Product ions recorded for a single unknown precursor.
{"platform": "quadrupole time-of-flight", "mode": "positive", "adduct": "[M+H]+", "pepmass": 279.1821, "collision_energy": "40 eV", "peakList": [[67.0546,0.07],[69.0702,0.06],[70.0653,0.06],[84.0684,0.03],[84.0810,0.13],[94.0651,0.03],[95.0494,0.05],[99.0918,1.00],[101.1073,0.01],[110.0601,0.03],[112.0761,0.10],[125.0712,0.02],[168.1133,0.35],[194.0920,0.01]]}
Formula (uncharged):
C14H22N4O2
Proposed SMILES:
NC1CCCC1C(=O)N1CCN(Cc2ccon2)CC1
